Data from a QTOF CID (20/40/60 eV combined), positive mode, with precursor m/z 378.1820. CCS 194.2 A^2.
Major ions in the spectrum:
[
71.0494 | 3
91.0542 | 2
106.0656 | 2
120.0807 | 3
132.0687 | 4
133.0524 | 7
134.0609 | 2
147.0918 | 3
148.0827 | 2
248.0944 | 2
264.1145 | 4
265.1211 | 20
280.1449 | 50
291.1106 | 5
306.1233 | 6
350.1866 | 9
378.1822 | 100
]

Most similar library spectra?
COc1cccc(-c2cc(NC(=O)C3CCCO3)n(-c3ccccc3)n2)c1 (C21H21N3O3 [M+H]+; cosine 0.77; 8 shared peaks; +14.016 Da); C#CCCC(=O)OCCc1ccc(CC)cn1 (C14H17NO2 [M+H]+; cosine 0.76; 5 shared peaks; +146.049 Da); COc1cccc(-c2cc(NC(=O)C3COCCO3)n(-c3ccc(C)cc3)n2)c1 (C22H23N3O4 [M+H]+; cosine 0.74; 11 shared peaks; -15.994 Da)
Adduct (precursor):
[M+H]+
Formula:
C22H23N3O3
Please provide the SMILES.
COc1ccccc1-c1cc(NC(=O)C2CCCO2)n(-c2ccc(C)cc2)n1
